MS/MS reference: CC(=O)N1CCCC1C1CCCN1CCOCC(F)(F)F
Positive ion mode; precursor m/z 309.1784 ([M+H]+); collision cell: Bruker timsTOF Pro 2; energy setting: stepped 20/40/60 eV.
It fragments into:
**>30%** 309.1790 [C14H24F3N2O2+], 156.0639 [C5H9F3NO+]
**5-30%** 124.1126 [C8H14N+], 127.0370 [C4H6F3O+], 70.0653 [C4H8N+]
**<5%** 96.0814 [C6H10N+], 95.0858 [C7H11+], 79.0543 [C6H7+], 196.0955 [C8H13F3NO+], 154.1233 [C9H16NO+]
